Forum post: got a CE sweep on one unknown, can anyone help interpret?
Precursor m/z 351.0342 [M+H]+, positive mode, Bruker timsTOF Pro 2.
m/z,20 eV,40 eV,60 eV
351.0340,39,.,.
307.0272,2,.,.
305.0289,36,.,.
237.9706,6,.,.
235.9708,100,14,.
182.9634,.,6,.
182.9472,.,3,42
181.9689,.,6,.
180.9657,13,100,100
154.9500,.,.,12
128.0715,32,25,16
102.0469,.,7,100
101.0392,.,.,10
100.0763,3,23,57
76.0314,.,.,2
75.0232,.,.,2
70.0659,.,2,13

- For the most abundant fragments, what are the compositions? 305.0289 C14H14BrN2O+, 235.9708 C10H7BrNO+, 154.9500 C6H4Br+, 128.0715 C6H10NO2+, 100.0763 C5H10NO+, 70.0659 C4H8N+
- Molecular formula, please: C15H15BrN2O3
- Compound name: (2R)-1-{[5-(2-bromophenyl)-1,3-oxazol-2-yl]methyl}pyrrolidine-2-carboxylic acid
- Structure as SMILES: O=C(O)C1CCCN1Cc1ncc(-c2ccccc2Br)o1
